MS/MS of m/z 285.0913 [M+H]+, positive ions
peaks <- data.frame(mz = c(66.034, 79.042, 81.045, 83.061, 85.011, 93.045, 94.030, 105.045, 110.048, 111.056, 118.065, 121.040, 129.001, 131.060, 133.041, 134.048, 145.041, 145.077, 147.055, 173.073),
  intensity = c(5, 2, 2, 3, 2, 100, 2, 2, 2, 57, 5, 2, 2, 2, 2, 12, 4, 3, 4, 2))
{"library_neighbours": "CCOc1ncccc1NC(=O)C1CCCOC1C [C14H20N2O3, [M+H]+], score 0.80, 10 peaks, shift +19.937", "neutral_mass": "284.0831", "formula": "C12H16N2O4S", "groups": "amide; sulfone; pyridine", "smiles": "CCOc1ncccc1NC(=O)C1CCS(=O)(=O)C1", "name": "N-(2-ethoxypyridin-3-yl)-1,1-dioxo-1lambda6-thiolane-3-carboxamide", "instrument": "Bruker timsTOF Pro 2", "collision_energy": "60 eV", "ccs": "162.4"}
